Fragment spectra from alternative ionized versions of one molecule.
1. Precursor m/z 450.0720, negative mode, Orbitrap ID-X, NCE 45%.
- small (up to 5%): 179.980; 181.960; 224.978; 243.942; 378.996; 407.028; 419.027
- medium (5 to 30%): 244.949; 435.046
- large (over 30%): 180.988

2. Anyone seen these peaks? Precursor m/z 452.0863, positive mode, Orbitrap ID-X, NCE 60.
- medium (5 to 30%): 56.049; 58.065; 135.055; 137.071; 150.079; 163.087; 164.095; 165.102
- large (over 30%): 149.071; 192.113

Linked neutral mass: 451.0793 from 450.0720 as [M-H]-; 451.0790 from 452.0863 as [M+H]+
Q: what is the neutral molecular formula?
C20H22ClN3O3S2
Dominant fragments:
from the [M-H]- precursor, 435.046 C19H18ClN3O3S2-; 407.028 C18H16ClN2O3S2-; 180.988 C9H6ClS-
SMILES:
COc1ccc(NS(=O)(=O)c2sc3ccc(Cl)cc3c2C)cc1N1CCNCC1
